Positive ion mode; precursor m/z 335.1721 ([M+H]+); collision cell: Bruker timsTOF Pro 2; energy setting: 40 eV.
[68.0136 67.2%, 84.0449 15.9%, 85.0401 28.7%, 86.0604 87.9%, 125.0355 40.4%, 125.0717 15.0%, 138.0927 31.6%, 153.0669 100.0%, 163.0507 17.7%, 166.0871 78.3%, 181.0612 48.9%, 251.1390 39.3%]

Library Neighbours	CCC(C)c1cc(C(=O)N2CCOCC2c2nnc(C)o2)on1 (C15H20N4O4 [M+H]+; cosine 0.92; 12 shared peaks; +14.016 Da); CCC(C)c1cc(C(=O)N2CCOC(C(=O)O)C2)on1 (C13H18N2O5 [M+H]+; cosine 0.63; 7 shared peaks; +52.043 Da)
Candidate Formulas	C16H22N4O4 (+2.1 ppm), C15H27ClN2O4 (-3.3 ppm), C10H23N8O3P (+5.2 ppm), C15H26O8 (+6.2 ppm), C17H23FN4S (+6.2 ppm); 33 CHNOPSFCl formulas within 10 ppm
Formula	C16H22N4O4
Fragments	181.0612 C8H9N2O3+; 166.0871 C9H12NO2+; 153.0669 C7H9N2O2+; 86.0604 C4H8NO+; 68.0136 C3H2NO+
Groups	amide; morpholine
Smiles	n1nc(C2COCCN2C(=O)c2cc(C(CC)CC)no2)oc1C
